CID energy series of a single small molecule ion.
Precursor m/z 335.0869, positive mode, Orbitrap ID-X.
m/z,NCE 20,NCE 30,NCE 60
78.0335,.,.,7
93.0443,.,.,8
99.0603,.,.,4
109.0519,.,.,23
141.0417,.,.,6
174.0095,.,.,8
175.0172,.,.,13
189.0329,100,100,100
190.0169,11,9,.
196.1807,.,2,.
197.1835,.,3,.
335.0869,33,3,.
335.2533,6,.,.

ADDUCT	[M+H]+
FORMULA	C13H16F2N2O4S
SMILES	COc1ccc(S(=O)(=O)NC(=O)C2CCC(F)(F)CC2)cn1
